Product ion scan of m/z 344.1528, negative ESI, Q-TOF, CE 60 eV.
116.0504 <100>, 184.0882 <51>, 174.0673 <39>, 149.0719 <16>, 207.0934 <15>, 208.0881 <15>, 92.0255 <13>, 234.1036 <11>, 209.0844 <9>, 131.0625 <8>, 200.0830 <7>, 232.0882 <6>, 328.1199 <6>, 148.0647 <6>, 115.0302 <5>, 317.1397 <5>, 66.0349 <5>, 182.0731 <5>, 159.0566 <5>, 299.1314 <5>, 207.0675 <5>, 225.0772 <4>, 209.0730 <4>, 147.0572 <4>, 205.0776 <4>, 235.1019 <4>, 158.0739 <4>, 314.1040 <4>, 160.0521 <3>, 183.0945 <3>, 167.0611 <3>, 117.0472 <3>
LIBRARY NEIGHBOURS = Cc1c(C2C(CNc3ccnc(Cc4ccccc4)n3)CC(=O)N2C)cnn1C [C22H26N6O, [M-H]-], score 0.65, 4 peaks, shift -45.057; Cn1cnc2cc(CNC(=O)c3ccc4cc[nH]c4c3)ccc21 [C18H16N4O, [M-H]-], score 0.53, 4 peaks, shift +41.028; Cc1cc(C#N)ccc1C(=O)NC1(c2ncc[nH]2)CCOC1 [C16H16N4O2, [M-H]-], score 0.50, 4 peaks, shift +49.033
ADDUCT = [M-H]-
FORMULA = C20H19N5O
SMILES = c1(O)nc(C2CC2)nc2c1CN(c1ccnc(Cc3ccccc3)n1)C2
